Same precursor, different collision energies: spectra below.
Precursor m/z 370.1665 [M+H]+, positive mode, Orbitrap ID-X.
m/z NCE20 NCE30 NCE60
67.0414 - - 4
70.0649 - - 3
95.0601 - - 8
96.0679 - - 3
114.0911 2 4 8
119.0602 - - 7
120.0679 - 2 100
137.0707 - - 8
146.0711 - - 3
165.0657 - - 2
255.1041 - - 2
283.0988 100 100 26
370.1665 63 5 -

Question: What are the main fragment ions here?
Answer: 283.0988 C15H12FN4O+
Question: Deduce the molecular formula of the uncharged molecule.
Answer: C19H20FN5O2
Question: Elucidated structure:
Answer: Fc1ccc(-c2noc(-c3ccc(NCCN4CCOCC4)nc3)n2)cc1
Question: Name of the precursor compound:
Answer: 5-[3-(4-FLUOROPHENYL)-1,2,4-OXADIAZOL-5-YL]-N-[2-(MORPHOLIN-4-YL)ETHYL]PYRIDIN-2-AMINE
